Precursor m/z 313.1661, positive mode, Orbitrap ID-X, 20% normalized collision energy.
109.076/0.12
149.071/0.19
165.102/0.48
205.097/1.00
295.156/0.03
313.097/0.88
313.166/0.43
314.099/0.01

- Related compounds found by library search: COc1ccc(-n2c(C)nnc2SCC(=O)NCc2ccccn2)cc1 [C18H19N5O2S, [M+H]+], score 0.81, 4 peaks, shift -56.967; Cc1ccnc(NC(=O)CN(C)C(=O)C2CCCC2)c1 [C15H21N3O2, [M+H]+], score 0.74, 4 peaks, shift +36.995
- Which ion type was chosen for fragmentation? [M+H]+
- Candidate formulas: C8H22FN8O2P (+0.3 ppm), C9H22ClFN8O (-0.3 ppm), C17H20N4O2 (+0.6 ppm), C10H20N10S (-1.6 ppm), C14H21FN4O3 (-3.0 ppm); 16 CHNOPSFCl formulas within 5 ppm
- Give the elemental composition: C17H20N4O2
- Write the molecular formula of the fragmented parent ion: C17H21N4O2+
- Major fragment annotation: 295.156 C17H19N4O+, 205.097 C11H13N2O2+, 165.102 C9H13N2O+, 149.071 C8H9N2O+, 109.076 C6H9N2+
- Sum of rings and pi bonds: 10
